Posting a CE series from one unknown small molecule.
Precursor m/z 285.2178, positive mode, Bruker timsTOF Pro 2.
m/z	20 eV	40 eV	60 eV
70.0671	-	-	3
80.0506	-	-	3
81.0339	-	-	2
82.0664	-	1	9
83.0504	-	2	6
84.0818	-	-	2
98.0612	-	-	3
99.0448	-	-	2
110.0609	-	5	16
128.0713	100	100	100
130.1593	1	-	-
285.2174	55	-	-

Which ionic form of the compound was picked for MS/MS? [M+H]+. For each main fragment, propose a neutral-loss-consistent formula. 128.0713 C6H10NO2+, 110.0609 C6H8NO+. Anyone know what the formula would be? C15H28N2O3. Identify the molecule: 1-{[bis(2-methylpropyl)carbamoyl]methyl}pyrrolidine-3-carboxylic acid. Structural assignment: C(C(C)C)N(CC(C)C)C(=O)CN1CCC(C(=O)O)C1.
